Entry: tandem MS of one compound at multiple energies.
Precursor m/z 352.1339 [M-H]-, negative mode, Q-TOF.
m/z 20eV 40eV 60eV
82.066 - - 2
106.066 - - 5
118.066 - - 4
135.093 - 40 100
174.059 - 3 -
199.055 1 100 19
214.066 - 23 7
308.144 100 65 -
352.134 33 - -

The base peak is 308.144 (C15H22N3O2S-) when the collision energy is low and 135.093 (C8H11N2-) when it is high.
Formula: C16H23N3O4S
Smiles: C1(C(=O)O)CN(S(=O)(=O)c2c3c(nn2C)CCCC3)CC1C1CC1
